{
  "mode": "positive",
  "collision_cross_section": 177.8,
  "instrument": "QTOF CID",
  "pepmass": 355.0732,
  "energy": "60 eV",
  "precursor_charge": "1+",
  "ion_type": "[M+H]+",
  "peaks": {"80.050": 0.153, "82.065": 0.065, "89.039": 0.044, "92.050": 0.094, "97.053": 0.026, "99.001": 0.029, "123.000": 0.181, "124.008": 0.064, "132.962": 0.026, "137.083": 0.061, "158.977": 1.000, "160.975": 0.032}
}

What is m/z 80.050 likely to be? C5H6N+
Proposed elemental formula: C15H16Cl2N4O2
Sum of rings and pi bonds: 9
Notes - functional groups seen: amide; methoxy; benzene ring; pyrrolidine; aryl chloride
Compound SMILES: COC1CN(C(=O)Cc2cccc(Cl)c2Cl)CC1c1c[nH]nn1
Name: 2-(2,3-dichlorophenyl)-1-[(3S,4S)-3-methoxy-4-(1H-1,2,3-triazol-4-yl)pyrrolidin-1-yl]ethan-1-one
